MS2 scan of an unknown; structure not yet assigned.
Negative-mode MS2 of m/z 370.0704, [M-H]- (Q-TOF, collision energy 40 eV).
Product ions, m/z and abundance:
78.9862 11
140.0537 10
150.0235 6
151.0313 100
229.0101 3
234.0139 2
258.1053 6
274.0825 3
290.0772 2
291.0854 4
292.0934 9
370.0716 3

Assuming [M-H]-, subtracting the adduct gives 370.0704 + 1.0073 = 371.0777 Da for the neutral.
Within 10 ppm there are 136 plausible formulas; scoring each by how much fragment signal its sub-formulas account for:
C16H22NO3PS2 -0.5 ppm, 100%
C15H18FN3O3S2 +0.8 ppm, 100%
C17H22ClNO2S2 -1.0 ppm, 100%
Both C15H18FN3O3S2 and C16H22NO3PS2 account for the product ions equally. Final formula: C15H18FN3O3S2 (+0.8 ppm, RDBE 8).
Annotated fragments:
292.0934 C14H15FN3OS-, loss of CH2O2S
291.0854 C14H14FN3OS-, loss of CH3O2S
274.0825 C14H13FN3S-, loss of CH4O3S
151.0313 C7H4FN2O-, loss of C8H13NO2S2
140.0537 C7H10NS-, loss of C8H7FN2O3S
78.9862 CH3O2S-, loss of C14H14FN3OS
Pretty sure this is 2-tert-butyl-N-(4-fluoro-2-methanesulfonamidophenyl)-1,3-thiazole-5-carboxamide, C15H18FN3O3S2, SMILES c1(C(=O)Nc2ccc(F)cc2NS(C)(=O)=O)cnc(C(C)(C)C)s1.
